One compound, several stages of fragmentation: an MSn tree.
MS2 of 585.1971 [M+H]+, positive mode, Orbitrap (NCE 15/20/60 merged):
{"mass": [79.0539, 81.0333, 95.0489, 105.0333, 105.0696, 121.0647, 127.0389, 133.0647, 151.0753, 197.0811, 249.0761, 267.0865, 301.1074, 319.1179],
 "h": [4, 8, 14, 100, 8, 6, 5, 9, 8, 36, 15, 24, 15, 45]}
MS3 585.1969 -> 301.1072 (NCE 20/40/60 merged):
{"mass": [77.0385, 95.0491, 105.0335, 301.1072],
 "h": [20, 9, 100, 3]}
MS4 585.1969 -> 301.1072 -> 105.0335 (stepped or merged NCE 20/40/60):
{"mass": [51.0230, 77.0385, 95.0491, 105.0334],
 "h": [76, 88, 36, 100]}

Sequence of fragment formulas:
C30H33O12+ -(C13H16O7)-> C17H17O5+ -(C10H12O4)-> C7H5O+
Formula: C30H32O12
Class: Terpene glycosides
Smiles: CC12CC3(O)OC(O1)C1(COC(=O)c4ccccc4)C3CC21OC1OC(COC(=O)c2ccccc2)C(O)C(O)C1O
Name: Benzoylpaeoniflorin
Main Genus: Paeonia
